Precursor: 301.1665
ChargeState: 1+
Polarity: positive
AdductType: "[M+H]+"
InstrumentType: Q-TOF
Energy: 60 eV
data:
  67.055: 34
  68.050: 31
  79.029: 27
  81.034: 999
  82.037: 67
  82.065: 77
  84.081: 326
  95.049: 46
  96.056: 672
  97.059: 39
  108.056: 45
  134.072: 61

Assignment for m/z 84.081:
C5H10N+
Neutral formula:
C16H20N4O2
Index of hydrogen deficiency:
9
What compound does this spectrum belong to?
3-(furan-2-yl)-1-{4-[(pyridazin-3-yl)amino]piperidin-1-yl}propan-1-one
Can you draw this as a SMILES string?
O=C(CCc1ccco1)N1CCC(Nc2cccnn2)CC1
